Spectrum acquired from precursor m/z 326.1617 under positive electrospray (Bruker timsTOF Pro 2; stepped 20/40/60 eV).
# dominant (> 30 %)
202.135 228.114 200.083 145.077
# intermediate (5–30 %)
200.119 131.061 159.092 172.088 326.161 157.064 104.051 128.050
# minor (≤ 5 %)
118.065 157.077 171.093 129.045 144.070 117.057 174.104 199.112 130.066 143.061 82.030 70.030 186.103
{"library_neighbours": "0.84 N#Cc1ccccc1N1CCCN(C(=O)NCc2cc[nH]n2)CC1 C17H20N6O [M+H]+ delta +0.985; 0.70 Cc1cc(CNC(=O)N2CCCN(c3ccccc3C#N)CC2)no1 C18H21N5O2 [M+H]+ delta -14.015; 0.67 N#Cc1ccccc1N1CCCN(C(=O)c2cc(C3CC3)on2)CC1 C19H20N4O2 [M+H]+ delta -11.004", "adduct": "[M+H]+", "candidate_formulas": "C17H19N5O2 (+1.7 ppm), C14H20FN5O3 (-1.8 ppm), C17H27NOS2 (+3.1 ppm); 31 CHNOPSFCl formulas within 10 ppm", "formula": "C17H19N5O2", "groups": "aniline nitrogen; nitrile; urea; benzene ring", "smiles": "N#Cc1ccccc1N1CCCN(C(=O)NCc2ccon2)CC1"}
